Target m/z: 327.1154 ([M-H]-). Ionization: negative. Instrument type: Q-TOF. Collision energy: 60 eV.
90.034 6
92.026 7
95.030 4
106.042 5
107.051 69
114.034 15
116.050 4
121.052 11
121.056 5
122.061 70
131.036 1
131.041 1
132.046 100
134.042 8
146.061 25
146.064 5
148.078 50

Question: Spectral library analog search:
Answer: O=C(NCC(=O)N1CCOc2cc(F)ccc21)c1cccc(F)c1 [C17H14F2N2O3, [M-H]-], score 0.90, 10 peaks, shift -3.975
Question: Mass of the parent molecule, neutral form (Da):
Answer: 328.1223
Question: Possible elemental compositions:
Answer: C18H17FN2O3 (+1.1 ppm), C10H18F6N2O3 (+1.6 ppm), C11H22F2N4OS2 (+7.2 ppm); 60 CHNOPSFCl formulas within 10 ppm
Question: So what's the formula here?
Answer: C18H17FN2O3
Question: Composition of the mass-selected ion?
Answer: C18H16FN2O3-
Question: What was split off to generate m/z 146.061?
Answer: C9H8FNO2
Question: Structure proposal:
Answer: c1ccc(F)cc1C(=O)NCC(=O)N1CCOc2cc(C)ccc21
Question: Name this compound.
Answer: 3-fluoro-N-[2-(7-methyl-3,4-dihydro-2H-1,4-benzoxazin-4-yl)-2-oxoethyl]benzamide
